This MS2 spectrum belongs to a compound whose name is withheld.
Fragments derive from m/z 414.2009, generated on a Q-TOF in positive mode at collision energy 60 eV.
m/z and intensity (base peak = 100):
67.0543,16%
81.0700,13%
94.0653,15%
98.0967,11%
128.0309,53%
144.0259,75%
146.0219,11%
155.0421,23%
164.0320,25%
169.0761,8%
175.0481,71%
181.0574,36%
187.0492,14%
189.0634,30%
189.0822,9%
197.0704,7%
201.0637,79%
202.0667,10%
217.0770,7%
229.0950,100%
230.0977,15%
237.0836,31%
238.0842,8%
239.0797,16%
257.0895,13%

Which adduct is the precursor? [M+H]+. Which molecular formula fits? C20H26F3N3O3. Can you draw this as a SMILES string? COC(=O)C1(NC(=O)C2CCCN(c3ncccc3C(F)(F)F)C2)CCCCC1. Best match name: methyl 1-{1-[3-(trifluoromethyl)pyridin-2-yl]piperidine-3-amido}cyclohexane-1-carboxylate.
